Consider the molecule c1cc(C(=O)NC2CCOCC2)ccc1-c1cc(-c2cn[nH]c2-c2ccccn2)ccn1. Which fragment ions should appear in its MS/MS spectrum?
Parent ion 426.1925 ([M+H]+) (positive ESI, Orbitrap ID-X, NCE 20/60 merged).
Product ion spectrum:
426.1935:100 = C25H24N5O2+
299.1302:64 = C19H15N4+
325.1094:48 = C20H13N4O+
342.1358:38 = C20H16N5O+
297.1142:38 = C19H13N4+
271.1239:24
55.0541:22 = C4H7+
67.0540:14 = C5H7+
